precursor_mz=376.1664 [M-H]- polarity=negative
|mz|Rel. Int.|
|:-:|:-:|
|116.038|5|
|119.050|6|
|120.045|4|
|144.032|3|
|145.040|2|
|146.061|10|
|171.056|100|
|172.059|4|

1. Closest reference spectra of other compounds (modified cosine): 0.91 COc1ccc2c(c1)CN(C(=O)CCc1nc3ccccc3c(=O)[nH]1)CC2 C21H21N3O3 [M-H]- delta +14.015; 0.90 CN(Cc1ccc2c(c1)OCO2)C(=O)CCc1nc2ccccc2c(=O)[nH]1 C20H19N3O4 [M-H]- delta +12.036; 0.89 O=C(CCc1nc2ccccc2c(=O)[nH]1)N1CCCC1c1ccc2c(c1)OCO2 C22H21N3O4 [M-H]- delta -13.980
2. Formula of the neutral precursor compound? C22H23N3O3
3. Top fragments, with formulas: 171.056 C10H7N2O-; 146.061 C9H8NO-; 119.050 C8H7O-
4. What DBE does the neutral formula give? 13
5. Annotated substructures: amide, methoxy, benzene ring, pyrimidine
6. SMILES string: C=CCN(Cc1ccc(OC)cc1)C(=O)CCc1nc2ccccc2c(=O)[nH]1
7. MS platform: Bruker timsTOF Pro 2
8. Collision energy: 60 eV
9. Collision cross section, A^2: 188.6
